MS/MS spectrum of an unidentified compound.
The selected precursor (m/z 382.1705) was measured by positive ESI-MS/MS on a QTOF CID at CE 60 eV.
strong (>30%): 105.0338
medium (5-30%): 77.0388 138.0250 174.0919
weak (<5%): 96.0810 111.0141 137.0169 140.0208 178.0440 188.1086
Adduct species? [M+H]+
Propose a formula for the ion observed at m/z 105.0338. C7H5O+
What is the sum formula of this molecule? C20H23N5OS
Does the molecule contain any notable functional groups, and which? amide; tertiary amine; benzene ring; piperidine; pyrazole; thiazole
SMILES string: Cn1cc(-c2csc(CN3CCC(NC(=O)c4ccccc4)CC3)n2)cn1
